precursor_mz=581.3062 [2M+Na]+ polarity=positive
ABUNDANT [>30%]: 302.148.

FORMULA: C14H21N3O3
PRECURSOR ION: C28H42N6NaO6+
FRAGMENTS: 302.148 C14H21N3NaO3+
INSTRUMENT: Bruker timsTOF Pro 2
COLLISION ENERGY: stepped 20/40/60 eV
CCS: 239.9
